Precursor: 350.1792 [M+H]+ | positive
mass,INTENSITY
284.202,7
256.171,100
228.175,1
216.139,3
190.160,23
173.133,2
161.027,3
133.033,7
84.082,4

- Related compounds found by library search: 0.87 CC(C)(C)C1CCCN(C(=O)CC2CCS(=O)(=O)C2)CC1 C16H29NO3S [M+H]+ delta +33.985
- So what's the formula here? C19H27NO3S
- Formula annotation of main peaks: 284.202 C19H26NO+; 256.171 C17H22NO+; 190.160 C13H20N+; 133.033 C5H9O2S+; 84.082 C5H10N+
- m/z 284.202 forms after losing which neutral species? H2O2S
- Fingerprint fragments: 84.082 = tetrahydropyridinium (piperidine type)
- Which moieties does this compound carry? amide; sulfone; benzene ring; piperidine
- Any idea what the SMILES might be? C1C(CC(=O)N2CCC(c3cc(C)cc(C)c3)CC2)CCS1(=O)=O
- Which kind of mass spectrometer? Bruker timsTOF Pro 2
- Which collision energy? 40 eV
- CCS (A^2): 191.4
